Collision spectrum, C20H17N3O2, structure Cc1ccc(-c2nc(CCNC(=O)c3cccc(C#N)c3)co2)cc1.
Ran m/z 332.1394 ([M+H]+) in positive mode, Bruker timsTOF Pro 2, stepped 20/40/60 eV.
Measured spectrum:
over 30%: m/z 118.0655 186.0920 332.1397
5 to 30%: m/z 69.0336 91.0544 102.0340 119.0596 130.0292 158.0969
up to 5%: m/z 105.0704 117.0683 131.0856
